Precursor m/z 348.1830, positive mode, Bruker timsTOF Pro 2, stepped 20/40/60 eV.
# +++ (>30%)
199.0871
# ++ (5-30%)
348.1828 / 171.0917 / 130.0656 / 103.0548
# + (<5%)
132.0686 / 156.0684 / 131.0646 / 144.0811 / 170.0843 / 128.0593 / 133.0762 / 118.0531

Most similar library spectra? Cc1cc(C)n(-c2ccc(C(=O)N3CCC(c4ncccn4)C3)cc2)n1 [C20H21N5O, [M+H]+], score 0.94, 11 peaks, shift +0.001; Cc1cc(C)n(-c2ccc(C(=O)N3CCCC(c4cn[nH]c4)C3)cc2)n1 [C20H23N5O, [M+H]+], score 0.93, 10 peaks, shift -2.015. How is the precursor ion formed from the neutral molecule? [M+H]+. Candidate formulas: C14H26ClF4N3 (+1.7 ppm), C16H29NO5S (-2.7 ppm), C20H21N5O (+3.2 ppm), C11H27ClFN5O4 (+6.2 ppm); 37 CHNOPSFCl formulas within 10 ppm. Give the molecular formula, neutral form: C20H21N5O. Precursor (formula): C20H22N5O+. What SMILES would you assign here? Cc1cc(C)n(-c2ccc(C(=O)N3CCC(c4cnccn4)C3)cc2)n1.
